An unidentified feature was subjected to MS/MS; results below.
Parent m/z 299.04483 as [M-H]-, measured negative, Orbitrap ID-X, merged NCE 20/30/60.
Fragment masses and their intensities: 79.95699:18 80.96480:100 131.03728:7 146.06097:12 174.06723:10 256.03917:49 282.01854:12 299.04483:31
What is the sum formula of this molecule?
C10H12N4O5S
Which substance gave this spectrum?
Carbazochrome sulfonic acid
Annotated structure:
N1(C)c2cc(O)c(N=NC(N)=O)cc2CC1S(=O)(=O)O
